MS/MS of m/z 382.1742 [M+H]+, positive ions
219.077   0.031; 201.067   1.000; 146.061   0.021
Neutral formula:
C19H22F3N3O2
Label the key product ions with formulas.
201.067 C11H9N2O2+
Give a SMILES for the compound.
Cc1ccc(-n2[nH]c(C(=O)N3CCC(C(F)(F)F)C(C)(C)C3)cc2=O)cc1
What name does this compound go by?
5-[3,3-dimethyl-4-(trifluoromethyl)piperidine-1-carbonyl]-2-(4-methylphenyl)-2,3-dihydro-1H-pyrazol-3-one
Instrument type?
Bruker timsTOF Pro 2
Which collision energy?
40 eV
Collision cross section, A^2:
189.5
